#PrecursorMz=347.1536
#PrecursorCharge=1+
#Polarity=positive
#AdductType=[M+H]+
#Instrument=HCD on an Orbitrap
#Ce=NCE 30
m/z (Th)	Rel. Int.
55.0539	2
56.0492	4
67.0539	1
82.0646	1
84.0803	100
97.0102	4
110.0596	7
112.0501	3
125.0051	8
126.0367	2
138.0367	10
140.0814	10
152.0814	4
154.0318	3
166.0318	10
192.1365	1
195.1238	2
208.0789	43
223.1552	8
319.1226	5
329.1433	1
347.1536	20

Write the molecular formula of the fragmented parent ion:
C17H23N4O2S+
Write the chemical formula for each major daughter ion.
223.1552 C11H19N4O+, 208.0789 C11H14NOS+, 166.0318 C8H8NOS+, 140.0814 C6H10N3O+, 138.0367 C7H8NS+, 125.0051 C6H5OS+, 110.0596 C6H8NO+, 84.0803 C5H10N+
Fragment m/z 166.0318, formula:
C8H8NOS+
Class-specific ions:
84.0803 = tetrahydropyridinium (piperidine type)
Which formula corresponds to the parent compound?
C17H22N4O2S
Calculate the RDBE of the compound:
9
Structure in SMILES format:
C(C)Oc1nccnc1NC1CCN(C(=O)Cc2cccs2)CC1
Which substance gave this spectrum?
1-{4-[(3-ETHOXYPYRAZIN-2-YL)AMINO]PIPERIDIN-1-YL}-2-(THIOPHEN-2-YL)ETHAN-1-ONE
